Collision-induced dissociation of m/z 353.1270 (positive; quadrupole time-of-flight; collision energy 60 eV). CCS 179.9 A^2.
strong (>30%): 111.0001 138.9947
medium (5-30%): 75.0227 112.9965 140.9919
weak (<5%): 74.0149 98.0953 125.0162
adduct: [M+H]+
formula: C17H21ClN2O4
name: 2-{N-[1-(3-chlorobenzoyl)azepan-4-yl]acetamido}acetic acid
smiles: c1ccc(Cl)cc1C(=O)N1CCCC(N(CC(=O)O)C(C)=O)CC1
